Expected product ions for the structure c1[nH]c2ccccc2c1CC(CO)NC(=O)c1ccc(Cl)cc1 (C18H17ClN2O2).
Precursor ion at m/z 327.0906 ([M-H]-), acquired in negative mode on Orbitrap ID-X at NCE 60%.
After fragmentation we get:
41.9981=100 <CNO->
116.0500=5 <C8H6N->
154.0058=8 <C7H5ClNO->
154.0654=13
